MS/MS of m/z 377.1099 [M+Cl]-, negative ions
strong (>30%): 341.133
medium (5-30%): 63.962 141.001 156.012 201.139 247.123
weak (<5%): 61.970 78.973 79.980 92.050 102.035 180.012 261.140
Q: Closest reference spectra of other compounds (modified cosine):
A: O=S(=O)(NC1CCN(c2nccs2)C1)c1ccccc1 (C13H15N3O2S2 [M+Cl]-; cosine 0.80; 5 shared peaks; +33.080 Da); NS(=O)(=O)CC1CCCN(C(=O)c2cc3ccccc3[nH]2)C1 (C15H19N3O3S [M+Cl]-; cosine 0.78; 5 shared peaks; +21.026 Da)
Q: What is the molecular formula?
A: C19H22N2O2S
Q: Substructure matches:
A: aniline nitrogen; sulfonamide; benzene ring
Q: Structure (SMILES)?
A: S1(=O)(=O)N=C(Nc2c(C(C)C)cccc2C(C)C)c2ccccc21
Q: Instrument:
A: Orbitrap ID-X
Q: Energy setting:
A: 60% (normalized)
